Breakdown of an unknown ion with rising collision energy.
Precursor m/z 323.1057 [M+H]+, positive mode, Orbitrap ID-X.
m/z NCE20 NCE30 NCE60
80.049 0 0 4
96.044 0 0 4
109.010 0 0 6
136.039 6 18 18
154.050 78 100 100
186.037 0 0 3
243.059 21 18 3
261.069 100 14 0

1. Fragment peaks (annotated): 261.069 C13H13N2O2S+, 243.059 C13H11N2OS+, 136.039 C7H6NO2+
2. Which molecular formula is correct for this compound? C15H18N2O4S
3. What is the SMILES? O=C(NCC(OCCO)c1cccs1)c1cccn(C)c1=O
